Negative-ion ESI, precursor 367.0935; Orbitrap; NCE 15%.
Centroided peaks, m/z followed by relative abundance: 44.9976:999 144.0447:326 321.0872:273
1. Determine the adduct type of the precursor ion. [M+HCOO]-
2. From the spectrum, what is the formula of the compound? C18H14N2O4
3. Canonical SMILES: C1Oc2ccc(C(=O)NCc3cc(-c4ccccc4)on3)cc2O1
